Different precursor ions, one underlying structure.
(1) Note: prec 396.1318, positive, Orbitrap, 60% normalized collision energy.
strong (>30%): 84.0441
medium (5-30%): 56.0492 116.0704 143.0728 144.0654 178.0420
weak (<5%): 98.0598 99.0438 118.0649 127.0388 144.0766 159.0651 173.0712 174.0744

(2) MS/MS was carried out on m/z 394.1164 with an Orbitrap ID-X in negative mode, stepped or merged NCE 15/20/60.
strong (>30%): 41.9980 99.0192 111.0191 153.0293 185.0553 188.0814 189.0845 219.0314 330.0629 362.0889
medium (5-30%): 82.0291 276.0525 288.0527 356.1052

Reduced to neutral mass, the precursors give 395.1245 from 396.1318 as [M+H]+, 395.1237 from 394.1164 as [M-H]-.
Formula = C18H22ClN3O5
Fragments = from the [M+H]+ precursor, 178.0420 C10H9ClN+; 143.0728 C10H9N+; 116.0704 C5H10NO2+; 84.0441 C4H6NO+; 56.0492 C3H6N+
Smiles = c1(CCNC(=O)NC(CCC(=O)OC)C(=O)OC)c[nH]c2ccc(Cl)cc12
